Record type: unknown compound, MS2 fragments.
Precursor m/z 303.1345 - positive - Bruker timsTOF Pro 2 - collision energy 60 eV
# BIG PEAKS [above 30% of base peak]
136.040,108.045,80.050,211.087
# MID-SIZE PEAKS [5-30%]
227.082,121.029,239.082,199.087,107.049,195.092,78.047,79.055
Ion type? [M+H]+. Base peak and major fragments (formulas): 136.040 C7H6NO2+, 108.045 C6H6NO+, 80.050 C5H6N+. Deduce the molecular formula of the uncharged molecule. C16H18N2O4. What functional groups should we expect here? amide, methoxy, benzene ring, pyridine. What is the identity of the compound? N-(4,5-dimethoxy-2-methylphenyl)-6-methyl-2-oxo-1,2-dihydropyridine-3-carboxamide. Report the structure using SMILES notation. COc1cc(C)c(NC(=O)c2ccc(C)[nH]c2=O)cc1OC.
